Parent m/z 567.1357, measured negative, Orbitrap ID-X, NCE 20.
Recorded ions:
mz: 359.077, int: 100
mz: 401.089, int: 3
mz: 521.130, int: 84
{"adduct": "[M+HCOO]-", "formula": "C24H26O13", "precursor_ion": "C25H27O15-", "fragments": "521.130 C24H25O13-; 401.089 C20H17O9-; 359.077 C18H15O8-", "neutral_losses": "CH2O2 (formic acid from the adduct) to 521.130", "class": "Phenylpropanoids and polyketides > Isoflavonoids", "np_class": "Shikimates and Phenylpropanoids; Isoflavonoids; Isoflavones", "groups": "phenol, alcohol, methoxy, glycoside, benzene ring", "name": "Iridin", "smiles": "c12cc(OC3OC(CO)C(O)C(O)C3O)c(OC)c(O)c1c(=O)c(-c1cc(O)c(OC)c(OC)c1)co2", "main_genus": "Iris"}
